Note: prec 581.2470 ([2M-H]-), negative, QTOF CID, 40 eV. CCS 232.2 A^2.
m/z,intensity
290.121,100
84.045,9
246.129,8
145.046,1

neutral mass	291.1271
formula	C16H18FNO3
fragments	84.045 C4H6NO-
name	2-[(5-fluoro-2-methyl-1,2,3,4-tetrahydronaphthalen-1-yl)carbamoyl]cyclopropane-1-carboxylic acid
smiles	CC1CCc2c(F)cccc2C1NC(=O)C1CC1C(=O)O
